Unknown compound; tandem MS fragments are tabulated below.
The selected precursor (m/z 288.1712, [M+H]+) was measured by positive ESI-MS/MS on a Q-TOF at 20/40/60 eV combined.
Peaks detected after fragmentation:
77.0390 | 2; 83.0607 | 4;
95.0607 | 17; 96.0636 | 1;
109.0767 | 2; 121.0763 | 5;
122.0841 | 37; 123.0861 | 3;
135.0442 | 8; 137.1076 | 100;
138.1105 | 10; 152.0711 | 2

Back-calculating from [M+H]+, 288.1712 - 1.0073 yields a neutral mass of 287.1639 Da.
Neutral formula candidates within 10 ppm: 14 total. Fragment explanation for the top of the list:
C9H21N9S -0.5 ppm, 86%
C16H21N3O2 +1.9 ppm, 91%
C13H22FN3O3 -2.1 ppm, 87%
C13H25N3O2S -9.8 ppm, 87%
Going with C16H21N3O2 here - most fragments fit it, +1.9 ppm off, RDBE 8.
Going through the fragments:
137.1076 C8H13N2+, loss of C8H9NO2
135.0442 C8H7O2+, loss of C8H15N3
122.0841 C7H10N2+, loss of C9H12NO2
121.0763 C7H9N2+, loss of C9H13NO2
95.0607 C5H7N2+, loss of C11H15NO2
The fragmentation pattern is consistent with CC(C)(C)c1n[nH]cc1CNCc1cccc2c1OCO2, formula C16H21N3O2.
